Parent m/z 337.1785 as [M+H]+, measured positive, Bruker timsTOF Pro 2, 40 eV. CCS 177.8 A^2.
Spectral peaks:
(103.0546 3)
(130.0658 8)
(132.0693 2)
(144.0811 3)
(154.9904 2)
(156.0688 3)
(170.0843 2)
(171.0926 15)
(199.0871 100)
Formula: C18H20N6O
Smiles: Cc1cc(C)n(-c2ccc(C(=O)N3CCCC3c3nc[nH]n3)cc2)n1
